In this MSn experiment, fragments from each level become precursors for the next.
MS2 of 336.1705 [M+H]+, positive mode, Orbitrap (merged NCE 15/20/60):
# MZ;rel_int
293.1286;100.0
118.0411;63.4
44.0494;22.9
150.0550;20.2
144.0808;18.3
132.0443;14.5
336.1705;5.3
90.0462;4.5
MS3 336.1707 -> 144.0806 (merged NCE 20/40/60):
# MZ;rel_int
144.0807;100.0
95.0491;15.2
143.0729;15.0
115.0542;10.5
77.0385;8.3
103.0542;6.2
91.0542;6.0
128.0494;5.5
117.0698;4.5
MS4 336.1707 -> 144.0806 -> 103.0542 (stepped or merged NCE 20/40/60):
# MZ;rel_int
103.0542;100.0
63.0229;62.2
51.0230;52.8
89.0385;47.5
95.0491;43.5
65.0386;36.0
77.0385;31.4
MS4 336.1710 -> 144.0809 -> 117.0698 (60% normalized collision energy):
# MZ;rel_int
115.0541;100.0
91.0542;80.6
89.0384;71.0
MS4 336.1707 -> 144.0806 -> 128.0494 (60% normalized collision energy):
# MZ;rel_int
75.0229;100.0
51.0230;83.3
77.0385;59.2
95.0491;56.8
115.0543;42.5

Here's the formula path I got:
C20H22N3O2+ -(C10H12N2O2)-> C10H10N+ -(C2H3N)-> C8H7+
C20H22N3O2+ -(C10H12N2O2)-> C10H10N+ -(CHN)-> C9H9+
C20H22N3O2+ -(C10H12N2O2)-> C10H10N+ -(CH4)-> C9H6N+
1. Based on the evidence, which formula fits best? C20H21N3O2
2. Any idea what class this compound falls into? Organoheterocyclic compounds > Indoles and derivatives > N-alkylindoles
3. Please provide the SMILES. C1Cc2c(c3ccccc3n2Cc2ccc(C(=O)NO)cc2)CN1C
4. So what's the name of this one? Tubastatin A
